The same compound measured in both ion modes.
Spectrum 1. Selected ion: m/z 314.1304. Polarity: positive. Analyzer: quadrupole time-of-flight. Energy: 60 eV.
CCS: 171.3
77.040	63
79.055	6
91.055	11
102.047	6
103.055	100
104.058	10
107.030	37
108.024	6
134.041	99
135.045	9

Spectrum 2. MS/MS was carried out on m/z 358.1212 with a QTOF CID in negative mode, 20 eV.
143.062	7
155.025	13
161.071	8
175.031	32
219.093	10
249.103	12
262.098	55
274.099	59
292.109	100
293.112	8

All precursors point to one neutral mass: 313.1231 from 314.1304 as [M+H]+, 313.1230 from 358.1212 as [M+HCOO]-.
Which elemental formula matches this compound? C17H16FN3O2. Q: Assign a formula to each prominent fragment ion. from the [M+HCOO]- precursor, 292.109 C17H14N3O2-, 274.099 C17H12N3O-, 262.098 C16H12N3O-, 175.031 C9H4FN2O-, 155.025 C9H3N2O-. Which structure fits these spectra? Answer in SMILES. N#Cc1ccc(F)c(CNC(=O)NC(CO)c2ccccc2)c1. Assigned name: 3-[(5-cyano-2-fluorophenyl)methyl]-1-(2-hydroxy-1-phenylethyl)urea.
